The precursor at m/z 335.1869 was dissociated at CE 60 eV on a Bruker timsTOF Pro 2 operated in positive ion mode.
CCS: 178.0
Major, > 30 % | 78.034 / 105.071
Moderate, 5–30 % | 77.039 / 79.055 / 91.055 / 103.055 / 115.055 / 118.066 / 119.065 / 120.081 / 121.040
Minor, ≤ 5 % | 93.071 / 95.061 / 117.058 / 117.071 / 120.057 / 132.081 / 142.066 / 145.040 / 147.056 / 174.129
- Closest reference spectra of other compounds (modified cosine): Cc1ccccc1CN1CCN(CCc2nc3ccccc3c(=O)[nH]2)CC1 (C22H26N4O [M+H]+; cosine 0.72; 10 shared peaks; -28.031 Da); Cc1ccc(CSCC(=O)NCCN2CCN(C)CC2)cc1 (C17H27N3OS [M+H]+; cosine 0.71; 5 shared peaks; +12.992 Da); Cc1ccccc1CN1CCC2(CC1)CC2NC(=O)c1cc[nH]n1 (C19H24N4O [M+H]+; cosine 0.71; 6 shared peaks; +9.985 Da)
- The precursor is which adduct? [M+H]+
- Which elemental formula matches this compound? C20H22N4O
- Any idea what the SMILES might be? C1CCCN1Cc1ccccc1CNc1cc(=O)n2ccccc2n1
